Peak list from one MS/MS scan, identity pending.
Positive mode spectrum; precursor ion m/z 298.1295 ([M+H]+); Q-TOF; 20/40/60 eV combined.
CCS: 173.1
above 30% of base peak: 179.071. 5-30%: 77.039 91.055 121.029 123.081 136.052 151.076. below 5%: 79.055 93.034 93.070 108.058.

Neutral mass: 297.1212. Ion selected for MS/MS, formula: C14H20NO6+. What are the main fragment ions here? 179.071 C10H11O3+; 151.076 C9H11O2+; 136.052 C8H8O2+; 123.081 C8H11O+; 108.058 C7H8O+; 91.055 C7H7+; 77.039 C6H5+. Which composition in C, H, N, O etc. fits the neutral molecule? C14H19NO6. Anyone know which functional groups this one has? carboxylic acid; amide; alcohol; methoxy; benzene ring. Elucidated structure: COc1cc(C(=O)NCC(C)(O)C(=O)O)cc(OC)c1C.
